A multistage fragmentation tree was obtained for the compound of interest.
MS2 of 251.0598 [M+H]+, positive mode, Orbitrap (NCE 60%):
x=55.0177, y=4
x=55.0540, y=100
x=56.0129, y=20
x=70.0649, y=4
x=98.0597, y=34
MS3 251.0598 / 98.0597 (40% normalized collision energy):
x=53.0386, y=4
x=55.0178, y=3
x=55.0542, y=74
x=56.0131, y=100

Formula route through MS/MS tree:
C10H11N4O2S+, minus C5H3N3OS gives C5H8NO+
Formula	C10H10N4O2S
Smiles	O=C(c1nnc(-c2cscn2)o1)N1CCCC1
